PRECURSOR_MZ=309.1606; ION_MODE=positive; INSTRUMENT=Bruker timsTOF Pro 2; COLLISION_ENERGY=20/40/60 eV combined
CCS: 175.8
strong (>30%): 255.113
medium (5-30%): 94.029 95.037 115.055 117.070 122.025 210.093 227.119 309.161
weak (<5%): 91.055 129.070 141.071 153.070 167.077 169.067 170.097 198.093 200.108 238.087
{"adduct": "[M+H]+", "formula": "C19H20N2O2", "name": "N-({bicyclo[4.2.0]octa-1,3,5-trien-7-yl}methyl)-2-cyclobutoxypyridine-4-carboxamide", "smiles": "C(=O)(NCC1Cc2ccccc21)c1ccnc(OC2CCC2)c1"}
